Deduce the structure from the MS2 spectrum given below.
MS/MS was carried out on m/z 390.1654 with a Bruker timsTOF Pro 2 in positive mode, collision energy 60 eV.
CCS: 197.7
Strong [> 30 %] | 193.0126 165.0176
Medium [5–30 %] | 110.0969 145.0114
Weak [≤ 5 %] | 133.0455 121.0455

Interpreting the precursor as [M+H]+ gives M = 390.1654 - 1.0073, i.e. 389.1581 Da.
Tolerance 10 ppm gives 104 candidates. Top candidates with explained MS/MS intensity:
C13H24FN9S2 +0.3 ppm, 100%
C14H24ClN7O4 +0.8 ppm, 100%
C13H24N7O5P +1.2 ppm, 100%
C15H19F4N7O -1.5 ppm, 100%
C20H24FN3O2S +2.0 ppm, 100%
Fragment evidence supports C20H24FN3O2S and C13H24FN9S2 equally; accepted formula C20H24FN3O2S at +2.0 ppm with RDBE 10.
So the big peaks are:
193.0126 C10H6FOS+, loss of C10H19N3O
165.0176 C9H6FS+, loss of C11H19N3O2
110.0969 C7H12N+, loss of C13H13FN2O2S
Match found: C20H24FN3O2S / Cc1c(C(=O)N2CCC(N3CCCC3C(N)=O)CC2)sc2cccc(F)c12
